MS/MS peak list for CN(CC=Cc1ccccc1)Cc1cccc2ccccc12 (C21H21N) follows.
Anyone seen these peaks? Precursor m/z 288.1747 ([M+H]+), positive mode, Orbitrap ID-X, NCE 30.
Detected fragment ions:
141.0695   40; 117.0695   100; 115.0539   2
